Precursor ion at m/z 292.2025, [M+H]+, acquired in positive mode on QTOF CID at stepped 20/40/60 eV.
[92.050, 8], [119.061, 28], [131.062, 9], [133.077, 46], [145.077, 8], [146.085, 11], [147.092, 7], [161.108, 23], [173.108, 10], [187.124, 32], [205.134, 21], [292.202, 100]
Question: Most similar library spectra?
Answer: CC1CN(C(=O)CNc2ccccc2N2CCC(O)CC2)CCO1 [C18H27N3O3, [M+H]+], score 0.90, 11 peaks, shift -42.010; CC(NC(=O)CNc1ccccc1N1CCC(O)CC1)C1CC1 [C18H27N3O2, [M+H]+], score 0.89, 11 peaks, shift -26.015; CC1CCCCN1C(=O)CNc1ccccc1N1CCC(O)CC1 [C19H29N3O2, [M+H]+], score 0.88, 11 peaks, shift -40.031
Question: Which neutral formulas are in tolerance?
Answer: C16H25N3O2 (+1.9 ppm), C14H30NO3P (-3.8 ppm), C15H30ClNO2 (-4.4 ppm), C11H26ClN7 (+4.8 ppm), C13H29N3O2S (-9.7 ppm); 8 CHNOPSFCl formulas within 10 ppm
Question: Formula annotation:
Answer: C16H25N3O2
Question: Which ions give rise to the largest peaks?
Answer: 187.124 C12H15N2+, 133.077 C8H9N2+, 119.061 C7H7N2+
Question: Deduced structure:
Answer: CCCNC(=O)CNc1ccccc1N1CCC(O)CC1
